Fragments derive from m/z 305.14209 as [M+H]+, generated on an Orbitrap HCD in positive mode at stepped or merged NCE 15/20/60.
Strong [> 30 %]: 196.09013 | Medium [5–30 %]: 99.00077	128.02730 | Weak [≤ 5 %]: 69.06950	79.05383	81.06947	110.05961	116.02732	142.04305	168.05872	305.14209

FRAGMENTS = 196.09013 C9H14N3S+; 128.02730 C4H6N3S+; 99.00077 C3H3N2S+; 69.06950 C5H9+
FORMULA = C15H20N4OS
SMILES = Cc1cc(OCC2CCN(c3nnc(C)s3)CC2)ccn1
